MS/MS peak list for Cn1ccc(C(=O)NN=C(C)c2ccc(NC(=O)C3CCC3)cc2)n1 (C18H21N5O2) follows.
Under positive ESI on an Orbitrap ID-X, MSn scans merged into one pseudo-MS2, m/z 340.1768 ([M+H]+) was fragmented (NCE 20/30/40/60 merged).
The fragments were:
high [above 30% of base peak]: 65.038,187.087,215.118,340.177
mid [5-30%]: 55.018,55.054,83.060,91.054,92.049,93.033,117.057,118.065,133.076,134.060,146.060,258.124
low [below 5%]: 109.039,134.084
